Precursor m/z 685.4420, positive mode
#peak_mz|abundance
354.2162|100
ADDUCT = [2M+Na]+
NEUTRAL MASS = 331.2260
FORMULA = C19H29N3O2
FRAGMENTS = 354.2162 C19H29N3NaO2+
INSTRUMENT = Bruker timsTOF Pro 2
COLLISION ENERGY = 40 eV
CCS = 281.6
